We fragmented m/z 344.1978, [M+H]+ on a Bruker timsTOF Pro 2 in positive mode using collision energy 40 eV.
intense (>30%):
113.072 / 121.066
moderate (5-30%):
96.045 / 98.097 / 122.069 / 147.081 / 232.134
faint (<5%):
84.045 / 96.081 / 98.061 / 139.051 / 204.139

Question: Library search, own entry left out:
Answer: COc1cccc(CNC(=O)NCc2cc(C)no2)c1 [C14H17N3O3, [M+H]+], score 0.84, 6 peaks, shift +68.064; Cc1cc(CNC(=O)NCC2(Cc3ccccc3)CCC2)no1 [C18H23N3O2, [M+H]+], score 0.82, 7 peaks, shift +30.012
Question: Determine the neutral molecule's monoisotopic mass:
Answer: 343.1896
Question: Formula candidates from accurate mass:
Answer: C18H30ClNO3 (-2.6 ppm), C19H25N3O3 (+2.7 ppm), C19H28ClF2N (+7.8 ppm), C16H26F5NO (-8.5 ppm); 40 CHNOPSFCl formulas within 10 ppm
Question: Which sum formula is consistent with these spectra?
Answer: C19H25N3O3
Question: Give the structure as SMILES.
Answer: COc1ccc(C2CCCCCN2C(=O)NCc2cc(C)on2)cc1
